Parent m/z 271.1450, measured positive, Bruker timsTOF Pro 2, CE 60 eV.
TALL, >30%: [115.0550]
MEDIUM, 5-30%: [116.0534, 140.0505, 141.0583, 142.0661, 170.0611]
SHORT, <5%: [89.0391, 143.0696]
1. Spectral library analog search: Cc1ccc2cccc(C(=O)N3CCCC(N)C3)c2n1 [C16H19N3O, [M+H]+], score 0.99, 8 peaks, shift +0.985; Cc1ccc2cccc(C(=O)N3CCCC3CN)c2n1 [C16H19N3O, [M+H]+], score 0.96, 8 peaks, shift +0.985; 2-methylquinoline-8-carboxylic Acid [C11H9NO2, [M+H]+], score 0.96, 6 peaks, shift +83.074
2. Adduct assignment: [M+H]+
3. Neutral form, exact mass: 270.1368
4. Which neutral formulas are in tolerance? C10H24Cl2N4 (-0.3 ppm), C7H20FN6O2P (+2.9 ppm), C16H18N2O2 (+3.3 ppm), C11H19ClN6 (+6.5 ppm), C12H24ClFO3 (-7.7 ppm); 19 CHNOPSFCl formulas within 10 ppm
5. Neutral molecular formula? C16H18N2O2
6. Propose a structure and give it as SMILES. Cc1ccc2cccc(C(=O)N3CCCC3CO)c2n1
